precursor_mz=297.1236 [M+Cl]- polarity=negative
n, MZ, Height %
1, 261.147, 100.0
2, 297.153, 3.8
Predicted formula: C12H18N6O. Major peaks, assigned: 261.147 C12H17N6O-. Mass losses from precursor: ClH (hydrogen chloride) to 261.147. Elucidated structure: Cc1cc(NC(=O)Cn2cncn2)n(C(C)(C)C)n1. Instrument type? Orbitrap ID-X. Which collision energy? NCE 15%.
